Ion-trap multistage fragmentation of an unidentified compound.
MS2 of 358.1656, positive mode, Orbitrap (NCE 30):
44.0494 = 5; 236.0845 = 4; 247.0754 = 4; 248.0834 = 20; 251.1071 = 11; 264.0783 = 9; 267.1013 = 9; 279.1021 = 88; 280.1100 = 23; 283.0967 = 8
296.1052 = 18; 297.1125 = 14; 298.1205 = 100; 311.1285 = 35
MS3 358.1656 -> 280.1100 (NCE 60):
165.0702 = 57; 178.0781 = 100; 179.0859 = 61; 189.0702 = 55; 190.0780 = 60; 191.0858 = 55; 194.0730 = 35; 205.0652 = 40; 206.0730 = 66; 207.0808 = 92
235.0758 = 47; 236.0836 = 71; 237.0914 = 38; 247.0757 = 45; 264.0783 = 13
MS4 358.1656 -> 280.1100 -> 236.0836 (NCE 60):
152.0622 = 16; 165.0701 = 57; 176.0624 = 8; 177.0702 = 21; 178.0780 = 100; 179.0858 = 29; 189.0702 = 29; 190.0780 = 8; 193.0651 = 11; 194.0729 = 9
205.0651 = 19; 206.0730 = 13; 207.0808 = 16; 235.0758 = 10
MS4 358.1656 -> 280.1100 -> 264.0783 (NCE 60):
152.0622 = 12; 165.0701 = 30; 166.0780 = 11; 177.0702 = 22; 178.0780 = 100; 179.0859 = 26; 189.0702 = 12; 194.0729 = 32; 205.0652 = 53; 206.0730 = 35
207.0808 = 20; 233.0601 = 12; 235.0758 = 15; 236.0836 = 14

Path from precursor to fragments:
C20H24NO5+ -(C2H8NO2)-> C18H16O3+ -(C2H4O)-> C16H12O2+
C20H24NO5+ -(C2H8NO2)-> C18H16O3+ -(CH4)-> C17H12O3+
{"adduct": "[M+H]+", "formula": "C20H23NO5", "smiles": "COc1cc2c(cc1O)CC1c3c(cc(OC)c(OC)c3-2)CC[N+]1(C)[O-]", "name": "Rogersine beta-N-oxide"}
